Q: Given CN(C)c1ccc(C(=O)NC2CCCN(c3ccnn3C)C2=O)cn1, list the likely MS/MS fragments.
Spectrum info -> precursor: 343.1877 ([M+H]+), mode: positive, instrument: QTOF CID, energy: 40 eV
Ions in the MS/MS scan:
m/z | Rel. Int. | ion
--- | --- | ---
94.066 | 0.05 | 
121.077 | 0.03 | C7H9N2+
136.089 | 0.02 | C7H10N3+
137.096 | 0.06 | 
149.072 | 1.00 | C8H9N2O+
150.097 | 0.31 | 
152.119 | 0.06 | C8H14N3+
166.099 | 0.02 | C8H12N3O+
168.114 | 0.03 | C8H14N3O+
